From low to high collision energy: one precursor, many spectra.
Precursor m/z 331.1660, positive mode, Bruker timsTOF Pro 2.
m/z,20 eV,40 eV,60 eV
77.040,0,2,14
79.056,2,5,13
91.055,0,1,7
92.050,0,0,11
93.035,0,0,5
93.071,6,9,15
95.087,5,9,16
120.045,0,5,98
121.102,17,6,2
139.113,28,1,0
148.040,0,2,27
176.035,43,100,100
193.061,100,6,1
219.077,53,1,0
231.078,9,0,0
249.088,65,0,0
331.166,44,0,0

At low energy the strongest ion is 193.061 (C9H9N2O3+), but at high energy 176.035 (C9H6NO3+) outgrows it.
Q: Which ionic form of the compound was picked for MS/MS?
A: [M+H]+
Q: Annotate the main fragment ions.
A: 249.088 C12H13N2O4+; 219.077 C11H11N2O3+; 193.061 C9H9N2O3+; 176.035 C9H6NO3+; 148.040 C8H6NO2+; 139.113 C9H15O+; 121.102 C9H13+; 120.045 C7H6NO+
Q: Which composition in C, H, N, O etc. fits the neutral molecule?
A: C18H22N2O4
Q: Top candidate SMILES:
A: O=C(NC1CCOC2(CCCC2)C1)c1cccc2c1oc(=O)n2C
Q: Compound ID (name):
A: 3-methyl-N-{6-oxaspiro[4.5]decan-9-yl}-2-oxo-2,3-dihydro-1,3-benzoxazole-7-carboxamide
